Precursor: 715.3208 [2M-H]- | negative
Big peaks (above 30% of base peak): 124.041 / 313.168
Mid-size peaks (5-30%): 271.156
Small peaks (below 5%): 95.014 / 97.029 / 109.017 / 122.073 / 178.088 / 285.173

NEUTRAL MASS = 358.1641
FORMULA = C18H22N4O4
FRAGMENTS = 313.168 C17H21N4O2-, 271.156 C15H19N4O-, 124.041 C6H6NO2-
SMILES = Cc1cc(N2CCC(N(C)C(=O)c3ccc(C(=O)O)o3)CC2)nc(C)n1
INSTRUMENT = Bruker timsTOF Pro 2
COLLISION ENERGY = 60 eV
CCS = 271.4
